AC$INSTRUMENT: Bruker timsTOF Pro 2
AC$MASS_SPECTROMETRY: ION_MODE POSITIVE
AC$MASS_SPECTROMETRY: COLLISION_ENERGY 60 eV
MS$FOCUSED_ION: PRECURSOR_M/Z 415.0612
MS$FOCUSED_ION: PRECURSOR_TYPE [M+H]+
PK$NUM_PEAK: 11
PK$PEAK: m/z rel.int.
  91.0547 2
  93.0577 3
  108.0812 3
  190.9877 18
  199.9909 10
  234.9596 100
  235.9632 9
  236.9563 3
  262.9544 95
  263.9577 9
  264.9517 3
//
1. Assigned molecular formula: C17H14ClF3N4OS
2. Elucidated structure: O=C(c1sc2cc(C(F)(F)F)ccc2c1Cl)N1CCCC(c2c[nH]nn2)C1
3. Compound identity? 1-[3-chloro-6-(trifluoromethyl)-1-benzothiophene-2-carbonyl]-3-(1H-1,2,3-triazol-4-yl)piperidine
